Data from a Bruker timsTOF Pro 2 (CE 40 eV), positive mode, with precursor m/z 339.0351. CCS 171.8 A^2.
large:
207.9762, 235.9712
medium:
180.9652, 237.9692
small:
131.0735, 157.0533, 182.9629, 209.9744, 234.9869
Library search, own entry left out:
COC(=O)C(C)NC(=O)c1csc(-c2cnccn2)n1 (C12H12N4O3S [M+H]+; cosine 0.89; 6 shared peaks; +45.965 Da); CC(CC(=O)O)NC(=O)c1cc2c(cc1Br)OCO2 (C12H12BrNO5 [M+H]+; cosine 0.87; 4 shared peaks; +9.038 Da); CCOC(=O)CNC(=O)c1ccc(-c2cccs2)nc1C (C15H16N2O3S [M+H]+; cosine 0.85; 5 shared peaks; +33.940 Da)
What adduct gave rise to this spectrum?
[M+H]+
What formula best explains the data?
C14H15BrN2O3
Note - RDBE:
8
Putative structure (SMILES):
Cc1ccc(Br)c2[nH]c(C(=O)NC3COCC3O)cc12
